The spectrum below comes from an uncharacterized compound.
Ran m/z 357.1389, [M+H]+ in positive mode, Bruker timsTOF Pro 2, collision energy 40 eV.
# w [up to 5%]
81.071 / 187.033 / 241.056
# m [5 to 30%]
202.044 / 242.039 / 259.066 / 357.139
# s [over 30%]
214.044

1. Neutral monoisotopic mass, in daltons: 356.1307
2. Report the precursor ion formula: C18H21N4O2S+
3. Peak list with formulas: 242.039 C12H8N3OS+, 214.044 C11H8N3S+, 202.044 C10H8N3S+
4. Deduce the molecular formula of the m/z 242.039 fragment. C12H8N3OS+
5. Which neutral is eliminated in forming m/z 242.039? C6H13NO
6. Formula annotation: C18H20N4O2S
7. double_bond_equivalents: 11
8. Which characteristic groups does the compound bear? amide, benzene ring, imidazole, thiazole
9. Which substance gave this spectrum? N-(oxepan-4-yl)-2-[2-(1,3-thiazol-4-yl)-1H-1,3-benzodiazol-1-yl]acetamide
10. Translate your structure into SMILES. O=C(Cn1c(-c2cscn2)nc2ccccc21)NC1CCCOCC1
